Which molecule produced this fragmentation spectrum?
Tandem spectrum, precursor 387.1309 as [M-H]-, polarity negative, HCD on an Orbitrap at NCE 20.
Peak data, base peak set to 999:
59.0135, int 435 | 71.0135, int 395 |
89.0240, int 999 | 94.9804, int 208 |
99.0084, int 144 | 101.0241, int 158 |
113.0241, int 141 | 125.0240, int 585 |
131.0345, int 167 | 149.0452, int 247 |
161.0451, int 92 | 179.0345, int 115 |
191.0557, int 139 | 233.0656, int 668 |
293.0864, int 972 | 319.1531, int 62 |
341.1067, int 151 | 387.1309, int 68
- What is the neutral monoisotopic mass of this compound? 388.1369
- Formula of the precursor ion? C17H23O10-
- Peak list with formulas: 293.0864 C11H17O9-; 233.0656 C9H13O7-; 149.0452 C5H9O5-; 131.0345 C5H7O4-; 125.0240 C6H5O3-; 89.0240 C3H5O3-; 71.0135 C3H3O2-; 59.0135 C2H3O2-
- For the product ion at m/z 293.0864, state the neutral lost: C6H6O
- What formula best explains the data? C17H24O10
- How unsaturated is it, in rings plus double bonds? 6
- Deduced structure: OCC1(O)COC(OCC2OC(Oc3ccccc3)C(O)C(O)C2O)C1O
